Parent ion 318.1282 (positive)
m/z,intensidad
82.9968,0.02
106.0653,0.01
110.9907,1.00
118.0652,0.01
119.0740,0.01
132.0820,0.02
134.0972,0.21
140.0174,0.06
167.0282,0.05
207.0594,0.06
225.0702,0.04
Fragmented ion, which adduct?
[M+H]+
What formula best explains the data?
C16H19N3O2S
For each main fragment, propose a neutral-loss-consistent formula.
225.0702 C10H13N2O2S+, 207.0594 C10H11N2OS+, 167.0282 C7H7N2OS+, 140.0174 C6H6NOS+, 134.0972 C9H12N+, 110.9907 C5H3OS+
Unsaturation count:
9
Annotation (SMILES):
CC(CNc1ccccc1)NC(=O)CNC(=O)c1ccsc1
Compound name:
N-[1-(phenylamino)propan-2-yl]-2-[(thiophen-3-yl)formamido]acetamide
Instrument:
Bruker timsTOF Pro 2
Energy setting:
40 eV
Collision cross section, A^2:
173.4
